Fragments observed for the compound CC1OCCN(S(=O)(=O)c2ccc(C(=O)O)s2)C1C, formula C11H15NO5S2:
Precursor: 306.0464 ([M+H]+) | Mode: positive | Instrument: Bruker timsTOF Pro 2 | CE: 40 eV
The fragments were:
m/z	相対強度 (%)	帰属
68.9972	11
70.9954	7
71.0736	8	C4H9N+
84.0811	30	C5H10N+
84.9742	20
86.9904	22
98.0968	5	C6H12N+
100.0740	4	C5H10NO+
114.9851	100	C4H3O2S+
126.9847	11	C5H3O2S+
190.9472	93	C5H3O4S2+
192.9440	13
CCS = 161.1
